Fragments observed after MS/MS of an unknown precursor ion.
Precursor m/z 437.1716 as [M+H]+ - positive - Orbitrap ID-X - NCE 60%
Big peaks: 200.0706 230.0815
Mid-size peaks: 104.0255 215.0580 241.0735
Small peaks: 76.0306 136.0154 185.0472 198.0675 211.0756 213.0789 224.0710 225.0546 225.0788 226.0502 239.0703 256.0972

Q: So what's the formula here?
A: C24H24N2O6
Q: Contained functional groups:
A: amide, methoxy, benzene ring
Q: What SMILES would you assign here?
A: COc1ccc(NC(=O)c2cccc(C(=O)Nc3ccc(OC)cc3OC)c2)c(OC)c1
